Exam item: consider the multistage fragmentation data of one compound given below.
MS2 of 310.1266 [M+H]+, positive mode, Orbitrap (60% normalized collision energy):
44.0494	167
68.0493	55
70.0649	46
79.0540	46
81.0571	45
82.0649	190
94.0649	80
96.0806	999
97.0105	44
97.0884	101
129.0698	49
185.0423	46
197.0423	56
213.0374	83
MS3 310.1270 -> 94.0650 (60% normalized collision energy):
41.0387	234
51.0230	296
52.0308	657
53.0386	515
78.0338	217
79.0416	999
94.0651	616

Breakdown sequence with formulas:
C19H20NOS+ -(C13H12OS)-> C6H8N+
What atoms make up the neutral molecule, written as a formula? C19H19NOS. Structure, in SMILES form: CN1CCC(=C2c3ccccc3CC(=O)c3sccc32)CC1. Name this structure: ketotifen.
